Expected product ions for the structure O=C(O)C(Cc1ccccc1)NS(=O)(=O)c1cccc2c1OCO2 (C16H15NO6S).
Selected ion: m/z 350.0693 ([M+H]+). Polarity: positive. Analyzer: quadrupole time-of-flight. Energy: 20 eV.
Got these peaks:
**low abundance (≤ 5 %)** 119.076 308.074 149.061 [C9H9O2+] 163.060 178.054
**less abundant (5–30 %)** 120.082 [C8H10N+] 119.072 121.026 306.058
**abundant (> 30 %)** 304.066 [C15H14NO4S+] 184.990 [C7H5O4S+]
